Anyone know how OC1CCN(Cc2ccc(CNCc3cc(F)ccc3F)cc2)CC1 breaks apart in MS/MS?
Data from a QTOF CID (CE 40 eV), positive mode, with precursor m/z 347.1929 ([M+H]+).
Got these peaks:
Product m/z	RA	label
91.055	3	C7H7+
105.070	23	C8H9+
118.065	3	C8H8N+
119.073	13	C8H9N+
127.036	100	C7H5F2+
132.081	2
139.034	3	C8H5F2+
140.017	4
141.051	5	C8H7F2+
154.046	5	C8H6F2N+
155.055	6	C8H7F2N+
197.076	4	C14H10F+
204.138	3	C13H18NO+
214.060	2	C14H8F2+
217.083	7	C14H11F2+
229.082	3	C15H11F2+
246.110	55	C15H14F2N+
Ion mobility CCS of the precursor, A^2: 178.8
